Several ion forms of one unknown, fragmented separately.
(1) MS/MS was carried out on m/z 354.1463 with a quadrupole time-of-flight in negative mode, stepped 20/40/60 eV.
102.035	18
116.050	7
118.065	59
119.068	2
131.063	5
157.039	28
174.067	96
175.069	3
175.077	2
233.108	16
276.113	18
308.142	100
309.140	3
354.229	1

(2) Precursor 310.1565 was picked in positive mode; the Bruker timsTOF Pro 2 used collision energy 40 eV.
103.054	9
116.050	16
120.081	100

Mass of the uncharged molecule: 309.1481 from 354.1463 as [M+HCOO]-, 309.1492 from 310.1565 as [M+H]+.
Provide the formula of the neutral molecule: C18H19N3O2. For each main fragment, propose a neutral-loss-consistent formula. from the [M+HCOO]- precursor, 308.142 C18H18N3O2-, 131.063 C8H7N2-, 116.050 C8H6N-, 102.035 C7H4N-. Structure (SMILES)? COC(CNC(=O)NCc1ccc(C#N)cc1)c1ccccc1. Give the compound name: 3-[(4-cyanophenyl)methyl]-1-(2-methoxy-2-phenylethyl)urea.
